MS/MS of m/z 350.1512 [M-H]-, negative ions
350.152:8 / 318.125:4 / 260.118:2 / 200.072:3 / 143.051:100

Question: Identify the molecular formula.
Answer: C20H21N3O3
Question: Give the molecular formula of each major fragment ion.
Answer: 318.125 C19H16N3O2-; 200.072 C12H10NO2-; 143.051 C10H7O-
Question: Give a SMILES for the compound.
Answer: COC1CC(c2ncc[nH]2)N(C(=O)COc2ccc3ccccc3c2)C1
Question: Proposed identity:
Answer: 1-[(4R)-2-(1H-imidazol-2-yl)-4-methoxypyrrolidin-1-yl]-2-(naphthalen-2-yloxy)ethan-1-one
Question: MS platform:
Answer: Bruker timsTOF Pro 2
Question: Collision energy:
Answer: 20 eV
Question: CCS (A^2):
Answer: 186.2
